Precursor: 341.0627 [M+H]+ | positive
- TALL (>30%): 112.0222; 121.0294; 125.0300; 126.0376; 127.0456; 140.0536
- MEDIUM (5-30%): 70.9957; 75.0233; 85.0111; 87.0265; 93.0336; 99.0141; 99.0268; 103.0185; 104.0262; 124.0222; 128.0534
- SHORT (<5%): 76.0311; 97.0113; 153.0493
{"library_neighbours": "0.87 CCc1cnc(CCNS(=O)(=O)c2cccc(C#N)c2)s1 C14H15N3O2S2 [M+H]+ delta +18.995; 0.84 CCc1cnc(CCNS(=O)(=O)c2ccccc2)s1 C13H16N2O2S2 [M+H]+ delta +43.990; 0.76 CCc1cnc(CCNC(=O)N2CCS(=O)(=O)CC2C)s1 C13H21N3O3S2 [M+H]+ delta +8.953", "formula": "C14H16N2O4S2", "fragments": "140.0536 C7H10NS+, 127.0456 C6H9NS+, 125.0300 C6H7NS+, 121.0294 C7H5O2+, 112.0222 C5H6NS+", "smiles": "CCc1cnc(CCNS(=O)(=O)c2cccc(C(=O)O)c2)s1", "name": "3-{[2-(5-ethyl-1,3-thiazol-2-yl)ethyl]sulfamoyl}benzoic acid", "instrument": "Bruker timsTOF Pro 2", "collision_energy": "60 eV", "ccs": "177.9"}
